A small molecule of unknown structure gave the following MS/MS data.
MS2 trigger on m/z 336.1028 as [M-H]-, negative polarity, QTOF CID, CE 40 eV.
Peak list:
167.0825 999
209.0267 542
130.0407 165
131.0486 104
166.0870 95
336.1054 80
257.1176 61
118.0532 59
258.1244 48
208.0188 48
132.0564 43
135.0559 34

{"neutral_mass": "337.1096", "precursor_ion": "C15H18N3O4S-", "fragments": "258.1244 C14H16N3O2-; 257.1176 C14H15N3O2-; 208.0188 C8H6N3O2S-; 167.0825 C8H11N2O2-; 130.0407 C7H4N3-", "formula": "C15H19N3O4S", "rdbe": "8", "groups": "methoxy; aniline nitrogen; sulfonamide; benzene ring", "smiles": "COC(C)(c1nc(-c2cccc(NS(C)(=O)=O)c2)no1)C1CC1"}
